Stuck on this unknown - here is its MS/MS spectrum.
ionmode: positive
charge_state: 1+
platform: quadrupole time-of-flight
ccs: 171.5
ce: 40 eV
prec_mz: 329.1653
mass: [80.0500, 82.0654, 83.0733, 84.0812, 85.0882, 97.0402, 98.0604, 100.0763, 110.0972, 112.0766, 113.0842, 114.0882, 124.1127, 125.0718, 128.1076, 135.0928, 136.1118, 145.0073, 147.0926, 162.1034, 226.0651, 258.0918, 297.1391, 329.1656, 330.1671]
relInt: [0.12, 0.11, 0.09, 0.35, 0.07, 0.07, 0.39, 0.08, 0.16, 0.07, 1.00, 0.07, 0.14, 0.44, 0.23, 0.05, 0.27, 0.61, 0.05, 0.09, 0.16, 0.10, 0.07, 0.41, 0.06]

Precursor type [M+H]+; M(neutral) = 329.1653 - 1.0073 = 328.1580 Da.
Mass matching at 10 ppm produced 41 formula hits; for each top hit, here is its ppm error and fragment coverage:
C12H18F2N8O +2.6 ppm, 72%
C14H24N4O3S +3.4 ppm, 88%
C11H20N8O4 -8.3 ppm, 69%
Since C14H24N4O3S explains more fragment intensity than any rival, it was chosen (+3.4 ppm, RDBE 5).
Fragment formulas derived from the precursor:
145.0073 C4H5N2O2S+, loss of C10H20N2O
136.1118 C9H14N+, loss of C5H11N3O3S
125.0718 C6H9N2O+, loss of C8H16N2O2S
98.0604 C5H8NO+, loss of C9H17N3O2S
84.0812 C5H10N+, loss of C9H15N3O3S
Rough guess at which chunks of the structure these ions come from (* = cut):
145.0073 *S(=O)(=O)c1ccnn1C
98.0604 *C1CC(OC)CN1*
84.0812 *CN1CCCC1
Verdict: COC1CC(CN2CCCC2)N(S(=O)(=O)c2ccnn2C)C1 (formula C14H24N4O3S).
